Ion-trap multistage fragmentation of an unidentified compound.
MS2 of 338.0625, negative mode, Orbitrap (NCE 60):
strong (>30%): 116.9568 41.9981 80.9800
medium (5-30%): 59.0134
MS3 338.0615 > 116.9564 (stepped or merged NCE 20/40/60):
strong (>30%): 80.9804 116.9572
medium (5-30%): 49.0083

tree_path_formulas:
C16H17ClNO3S- -(C12H15NO3)-> C4H2ClS-
Adduct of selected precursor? [M-H]-. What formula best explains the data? C16H18ClNO3S. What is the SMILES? Cc1ccc(C(CNC(=O)c2ccc(Cl)s2)OCCO)cc1.
